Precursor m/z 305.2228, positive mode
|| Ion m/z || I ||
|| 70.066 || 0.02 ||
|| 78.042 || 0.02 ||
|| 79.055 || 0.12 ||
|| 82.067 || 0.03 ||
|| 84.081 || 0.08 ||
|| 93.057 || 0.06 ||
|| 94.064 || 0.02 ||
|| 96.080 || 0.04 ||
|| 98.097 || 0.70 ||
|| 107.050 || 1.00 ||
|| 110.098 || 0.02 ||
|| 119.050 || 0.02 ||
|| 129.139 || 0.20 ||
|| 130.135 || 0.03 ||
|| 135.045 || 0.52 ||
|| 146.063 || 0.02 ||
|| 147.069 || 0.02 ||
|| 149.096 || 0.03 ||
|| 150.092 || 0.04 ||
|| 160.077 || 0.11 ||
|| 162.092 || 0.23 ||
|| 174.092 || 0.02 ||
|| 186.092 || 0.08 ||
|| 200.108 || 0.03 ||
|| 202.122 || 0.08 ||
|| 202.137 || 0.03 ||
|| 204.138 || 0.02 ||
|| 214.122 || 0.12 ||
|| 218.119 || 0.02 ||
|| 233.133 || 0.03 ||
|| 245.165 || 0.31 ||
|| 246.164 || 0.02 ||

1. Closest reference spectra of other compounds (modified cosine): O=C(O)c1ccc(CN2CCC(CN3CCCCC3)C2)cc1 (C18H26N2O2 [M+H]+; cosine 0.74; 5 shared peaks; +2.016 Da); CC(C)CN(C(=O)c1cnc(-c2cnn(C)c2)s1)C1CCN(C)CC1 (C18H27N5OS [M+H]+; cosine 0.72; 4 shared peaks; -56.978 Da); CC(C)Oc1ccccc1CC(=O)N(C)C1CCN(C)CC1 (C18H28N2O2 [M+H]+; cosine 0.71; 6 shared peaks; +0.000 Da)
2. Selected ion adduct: [M+H]+
3. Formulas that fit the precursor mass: C18H28N2O2 (+1.5 ppm), C17H33ClO2 (-4.6 ppm), C16H27F3N2 (+9.5 ppm); 9 CHNOPSFCl formulas within 10 ppm
4. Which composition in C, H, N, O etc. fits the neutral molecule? C18H28N2O2
5. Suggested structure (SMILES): N(C)CC1CCCN(C(=O)Cc2ccccc2OC(C)C)C1
6. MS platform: Bruker timsTOF Pro 2
7. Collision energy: 40 eV
